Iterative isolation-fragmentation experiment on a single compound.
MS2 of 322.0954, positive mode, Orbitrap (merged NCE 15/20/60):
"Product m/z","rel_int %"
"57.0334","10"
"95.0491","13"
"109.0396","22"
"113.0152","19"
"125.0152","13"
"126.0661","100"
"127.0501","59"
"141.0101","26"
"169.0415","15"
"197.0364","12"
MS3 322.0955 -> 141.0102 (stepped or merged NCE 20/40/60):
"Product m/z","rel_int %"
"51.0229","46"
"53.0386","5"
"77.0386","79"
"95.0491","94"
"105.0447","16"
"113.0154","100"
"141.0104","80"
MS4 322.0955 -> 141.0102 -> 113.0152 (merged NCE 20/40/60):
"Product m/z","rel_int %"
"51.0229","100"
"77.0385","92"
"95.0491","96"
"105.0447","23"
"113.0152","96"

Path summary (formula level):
C15H17ClN3O3+ -(C8H11N3O2)-> C7H6ClO+ -(CO)-> C6H6Cl+
How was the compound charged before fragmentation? [M+H]+. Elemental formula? C15H16ClN3O3. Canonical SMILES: CCC(NC(=O)c1cc(C)[nH]n1)(C(=O)O)c1ccc(Cl)cc1.
